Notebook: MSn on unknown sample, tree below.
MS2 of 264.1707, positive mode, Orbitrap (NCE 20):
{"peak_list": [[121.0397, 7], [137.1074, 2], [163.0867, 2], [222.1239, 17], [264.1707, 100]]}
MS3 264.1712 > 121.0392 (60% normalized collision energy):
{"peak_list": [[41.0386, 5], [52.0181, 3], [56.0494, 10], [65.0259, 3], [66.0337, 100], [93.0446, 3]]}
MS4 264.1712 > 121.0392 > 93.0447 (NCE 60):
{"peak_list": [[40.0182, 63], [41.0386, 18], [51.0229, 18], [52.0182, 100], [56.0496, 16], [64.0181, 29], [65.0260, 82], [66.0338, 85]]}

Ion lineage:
C14H22N3O2+ -(C8H17NO)-> C6H5N2O+ -(CO)-> C5H5N2+
Question: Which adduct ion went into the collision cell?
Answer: [M+H]+
Question: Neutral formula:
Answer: C14H21N3O2
Question: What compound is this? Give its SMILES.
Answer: CC(C)Nc1ccc(C(=O)NC2(C)CCOC2)cn1
